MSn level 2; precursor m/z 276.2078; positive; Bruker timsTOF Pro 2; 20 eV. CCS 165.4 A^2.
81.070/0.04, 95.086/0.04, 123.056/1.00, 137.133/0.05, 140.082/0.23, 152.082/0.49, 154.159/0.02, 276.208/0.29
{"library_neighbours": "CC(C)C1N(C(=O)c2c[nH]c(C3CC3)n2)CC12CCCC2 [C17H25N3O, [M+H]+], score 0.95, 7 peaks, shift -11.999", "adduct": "[M+H]+", "formula": "C16H25N3O", "groups": "amide; pyrazole", "smiles": "C(=O)(c1n[nH]c(C)c1C)N1CC2(CCCC2)C1C(C)C"}
